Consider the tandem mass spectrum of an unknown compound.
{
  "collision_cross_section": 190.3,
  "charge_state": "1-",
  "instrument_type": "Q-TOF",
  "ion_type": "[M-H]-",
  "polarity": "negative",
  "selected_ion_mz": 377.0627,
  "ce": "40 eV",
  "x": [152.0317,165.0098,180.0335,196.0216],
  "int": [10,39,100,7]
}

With [M-H]- as the ion type, we get M = 377.0627 + 1.0073 = 378.0700.
Elemental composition C17H13ClF2N4O2 (+1.2 ppm, RDBE 12), picked from 175 formulas within 10 ppm.
Assign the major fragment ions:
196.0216 C9H4F2NO2-, loss of C8H8ClN3
180.0335 C8H7ClN3-, loss of C9H5F2NO2
152.0317 C8H4F2N-, loss of C9H8ClN3O2
Here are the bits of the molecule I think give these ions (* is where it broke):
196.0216 *C(=O)CNC(=O)c1ccc(F)cc1F
180.0335 *Nc1nc2cc(Cl)ccc2n1C
Hit: N-(5-chloro-1-methyl-1H-1,3-benzodiazol-2-yl)-2-[(2,4-difluorophenyl)formamido]acetamide, C17H13ClF2N4O2, Cn1c(NC(=O)CNC(=O)c2ccc(F)cc2F)nc2cc(Cl)ccc21
